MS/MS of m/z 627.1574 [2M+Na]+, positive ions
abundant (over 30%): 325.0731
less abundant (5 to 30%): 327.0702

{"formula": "C14H14N4O2S", "fragments": "325.0731 C14H14N4NaO2S+", "instrument": "Bruker timsTOF Pro 2", "collision_energy": "20 eV", "ccs": "236.1"}
